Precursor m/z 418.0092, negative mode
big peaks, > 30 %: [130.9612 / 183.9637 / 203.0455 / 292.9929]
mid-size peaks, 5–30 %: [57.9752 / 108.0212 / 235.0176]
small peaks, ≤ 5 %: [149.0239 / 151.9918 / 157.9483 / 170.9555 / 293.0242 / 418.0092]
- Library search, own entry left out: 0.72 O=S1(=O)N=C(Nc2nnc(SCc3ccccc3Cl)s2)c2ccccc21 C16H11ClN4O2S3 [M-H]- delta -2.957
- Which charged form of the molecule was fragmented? [M-H]-
- Candidate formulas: C18H14ClN3O3S2 (-0.1 ppm), C12H13ClF3N3O6S (-0.2 ppm), C13H15Cl2N7OS2 (+2.0 ppm), C13H15Cl2F3N3O3P (-3.7 ppm); 134 CHNOPSFCl formulas within 5 ppm
- From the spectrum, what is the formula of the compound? C18H14ClN3O3S2
- Assign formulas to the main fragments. 183.9637 C5H2N3OS2-; 130.9612 C2HN3S2-
- Compound: N-{5-[(2-chlorobenzyl)sulfanyl]-1,3,4-thiadiazol-2-yl}-2,3-dihydro-1,4-benzodioxine-2-carboxamide
- 2D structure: c1cccc(Cl)c1CSc1nnc(NC(=O)C2COc3ccccc3O2)s1
- Instrument: Orbitrap ID-X
- Which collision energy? 30% (normalized)
